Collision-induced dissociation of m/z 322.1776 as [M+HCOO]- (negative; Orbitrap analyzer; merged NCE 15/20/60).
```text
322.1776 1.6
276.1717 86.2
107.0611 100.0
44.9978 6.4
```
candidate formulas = C15H23N3O2 (+1.3 ppm), C12H24FN3O3 (-2.8 ppm), C10H24ClN7 (+4.4 ppm), C13H28NO3P (-4.6 ppm); 5 CHNOPSFCl formulas within 5 ppm
formula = C15H23N3O2
neutral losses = CH2O2 (formic acid from the adduct) to 276.1717
smiles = Cc1cc(NC(=O)NC2CC(C)(C)OC2(C)C)ccn1
name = 1-(2-methylpyridin-4-yl)-3-(2,2,5,5-tetramethyloxolan-3-yl)urea
